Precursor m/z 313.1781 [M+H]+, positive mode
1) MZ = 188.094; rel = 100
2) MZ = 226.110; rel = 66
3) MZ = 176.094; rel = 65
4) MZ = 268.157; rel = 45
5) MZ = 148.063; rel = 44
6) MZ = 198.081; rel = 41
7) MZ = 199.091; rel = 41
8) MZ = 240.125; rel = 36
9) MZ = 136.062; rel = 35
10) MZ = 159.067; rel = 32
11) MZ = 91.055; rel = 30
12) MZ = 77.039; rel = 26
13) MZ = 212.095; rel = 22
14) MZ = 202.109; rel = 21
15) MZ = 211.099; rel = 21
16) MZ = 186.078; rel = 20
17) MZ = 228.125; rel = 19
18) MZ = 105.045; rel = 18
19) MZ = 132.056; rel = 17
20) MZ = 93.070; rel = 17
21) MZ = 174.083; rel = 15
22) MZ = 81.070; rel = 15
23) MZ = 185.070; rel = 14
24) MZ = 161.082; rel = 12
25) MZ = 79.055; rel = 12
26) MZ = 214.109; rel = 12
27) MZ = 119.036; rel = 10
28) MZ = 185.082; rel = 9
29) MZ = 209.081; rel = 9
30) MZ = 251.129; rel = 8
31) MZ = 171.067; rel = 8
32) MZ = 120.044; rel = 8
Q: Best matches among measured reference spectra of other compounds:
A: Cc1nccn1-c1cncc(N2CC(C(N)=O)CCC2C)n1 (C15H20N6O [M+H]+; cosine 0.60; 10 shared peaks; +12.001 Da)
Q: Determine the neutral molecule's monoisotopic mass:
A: 312.1699
Q: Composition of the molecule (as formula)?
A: C16H20N6O
Q: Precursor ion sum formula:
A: C16H21N6O+
Q: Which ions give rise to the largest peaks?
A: 226.110 C12H12N5+; 188.094 C9H10N5+; 176.094 C8H10N5+
Q: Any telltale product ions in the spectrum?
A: 136.062 = protonated adenine
Q: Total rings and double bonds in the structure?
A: 10
Q: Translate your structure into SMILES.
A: NC(=O)C1C2CCCC2CN1c1ncnc2c1ncn2C1CC1
Q: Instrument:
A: Bruker timsTOF Pro 2
Q: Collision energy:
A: 60 eV
Q: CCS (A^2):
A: 172.6
